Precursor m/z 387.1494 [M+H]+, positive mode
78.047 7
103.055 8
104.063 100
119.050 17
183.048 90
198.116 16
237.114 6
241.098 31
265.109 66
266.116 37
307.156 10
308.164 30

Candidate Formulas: C19H22N4O3S (+2.2 ppm), C15H26F3N2O2PS (+4.3 ppm), C12H23FN4O9 (-7.2 ppm), C10H23ClF4N6O3 (-9.1 ppm); 120 CHNOPSFCl formulas within 10 ppm
Formula: C19H22N4O3S
Rdbe: 11
Groups: sulfone, benzene ring, pyridine
Smiles: CC(C)c1noc(-c2ccnc(NCc3cccc(CS(C)(=O)=O)c3)c2)n1
Instrument: Bruker timsTOF Pro 2
Collision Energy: 40 eV
Ccs: 195.7
